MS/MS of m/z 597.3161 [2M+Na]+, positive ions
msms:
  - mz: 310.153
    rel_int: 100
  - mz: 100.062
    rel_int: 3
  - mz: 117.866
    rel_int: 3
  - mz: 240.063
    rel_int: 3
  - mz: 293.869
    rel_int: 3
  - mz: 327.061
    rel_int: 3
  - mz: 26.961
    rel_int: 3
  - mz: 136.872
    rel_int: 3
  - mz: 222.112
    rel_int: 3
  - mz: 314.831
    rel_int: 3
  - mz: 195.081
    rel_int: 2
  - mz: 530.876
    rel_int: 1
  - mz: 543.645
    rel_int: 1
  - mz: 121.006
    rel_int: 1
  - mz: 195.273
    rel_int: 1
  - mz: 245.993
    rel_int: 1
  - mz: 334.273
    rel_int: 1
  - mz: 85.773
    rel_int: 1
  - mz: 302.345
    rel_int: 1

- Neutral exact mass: 287.1634
- Best-fit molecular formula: C16H21N3O2
- Assign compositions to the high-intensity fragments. 310.153 C16H21N3NaO2+
- Putative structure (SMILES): O=C(CC1=CCCCC1)Nc1ccc(C(=O)N(C)C)cn1
- Exam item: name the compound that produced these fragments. 6-[2-(cyclohex-1-en-1-yl)acetamido]-N,N-dimethylpyridine-3-carboxamide
- MS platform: Bruker timsTOF Pro 2
- Which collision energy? 60 eV
- CCS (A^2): 243.9
